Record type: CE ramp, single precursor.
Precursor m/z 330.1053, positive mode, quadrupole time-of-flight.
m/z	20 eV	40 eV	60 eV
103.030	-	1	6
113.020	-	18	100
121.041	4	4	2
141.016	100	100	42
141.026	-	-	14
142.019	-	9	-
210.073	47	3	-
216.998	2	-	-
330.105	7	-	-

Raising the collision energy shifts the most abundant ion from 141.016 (C7H3F2O+) to 113.020 (C6H3F2+).
1. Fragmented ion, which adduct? [M+H]+
2. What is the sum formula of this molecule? C17H13F2N3O2
3. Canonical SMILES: N#Cc1ccc(OC2CCN(C(=O)c3ccc(F)c(F)c3)C2)nc1
